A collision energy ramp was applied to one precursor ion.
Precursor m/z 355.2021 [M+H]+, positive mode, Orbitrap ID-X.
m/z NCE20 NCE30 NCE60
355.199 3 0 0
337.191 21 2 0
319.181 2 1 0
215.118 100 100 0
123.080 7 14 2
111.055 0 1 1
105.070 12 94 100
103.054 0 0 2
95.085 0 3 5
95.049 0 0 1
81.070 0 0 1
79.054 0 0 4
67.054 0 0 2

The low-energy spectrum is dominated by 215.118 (C13H15N2O+), the high-energy spectrum by 105.070 (C8H9+).
formula: C21H26N2O3
smiles: Cc1ccc(Cn2cccc(NC(=O)CC3(O)CCCCC3)c2=O)cc1
